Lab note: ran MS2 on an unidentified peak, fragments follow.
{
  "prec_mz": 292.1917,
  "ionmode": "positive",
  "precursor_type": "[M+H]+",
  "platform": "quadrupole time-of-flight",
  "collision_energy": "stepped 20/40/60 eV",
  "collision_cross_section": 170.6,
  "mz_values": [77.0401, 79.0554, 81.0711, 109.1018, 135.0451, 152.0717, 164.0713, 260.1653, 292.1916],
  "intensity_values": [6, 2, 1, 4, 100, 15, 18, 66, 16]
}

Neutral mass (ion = [M+H]+): 292.1917 - 1.0073 = 291.1844 Da.
Searched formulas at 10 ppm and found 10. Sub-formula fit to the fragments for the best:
C14H26FNO4 -0.6 ppm, 37%
C10H25N7OS +1.0 ppm, 97%
C17H25NO3 +3.4 ppm, 100%
C12H26ClN5O +6.3 ppm, 96%
C10H22FN7O2 +8.7 ppm, 37%
Fragments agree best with C17H25NO3, which has 6 rings plus double bonds and a +3.4 ppm error.
Peak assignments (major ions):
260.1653 C16H22NO2+, loss of methanol (CH4O)
164.0713 C9H10NO2+, loss of C8H16O
152.0717 C8H10NO2+, loss of C9H16O
135.0451 C8H7O2+, loss of C9H19NO
109.1018 C8H13+, loss of C9H13NO3
77.0401 C6H5+, loss of C11H21NO3
Solution: N-[(4-methoxy-1-methylcyclohexyl)methyl]-4H,5H,6H-cyclopenta[c]furan-1-carboxamide (C17H25NO3), SMILES COC1CCC(C)(CNC(=O)c2occ3c2CCC3)CC1.
Remember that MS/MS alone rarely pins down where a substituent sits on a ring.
